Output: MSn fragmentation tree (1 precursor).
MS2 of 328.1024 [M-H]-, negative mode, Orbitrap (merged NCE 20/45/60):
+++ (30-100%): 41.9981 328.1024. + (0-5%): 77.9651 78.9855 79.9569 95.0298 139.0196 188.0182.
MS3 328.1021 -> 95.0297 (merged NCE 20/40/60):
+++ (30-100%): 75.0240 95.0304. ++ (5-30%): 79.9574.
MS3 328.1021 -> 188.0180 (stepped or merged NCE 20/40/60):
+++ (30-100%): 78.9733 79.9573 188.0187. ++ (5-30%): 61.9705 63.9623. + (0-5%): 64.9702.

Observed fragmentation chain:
C15H19FNO4S- -(C9H15NO4S)-> C6H4F-
C15H19FNO4S- -(C5H13FO3)-> C10H6NOS-
1. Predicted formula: C15H20FNO4S
2. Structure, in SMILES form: O=C(CCC1CCCOC1)NS(=O)(=O)Cc1cccc(F)c1
